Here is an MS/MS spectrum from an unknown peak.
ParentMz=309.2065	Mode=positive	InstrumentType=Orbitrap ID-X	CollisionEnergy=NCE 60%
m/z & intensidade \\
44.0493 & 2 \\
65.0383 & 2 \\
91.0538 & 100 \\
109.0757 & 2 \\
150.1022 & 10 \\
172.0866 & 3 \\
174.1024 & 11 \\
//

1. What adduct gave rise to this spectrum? [M+H]+
2. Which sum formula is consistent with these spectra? C19H24N4
3. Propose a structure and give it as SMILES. C(c1ccccc1)N1CC2CN(c3nc(C)cc(C)n3)CC2C1
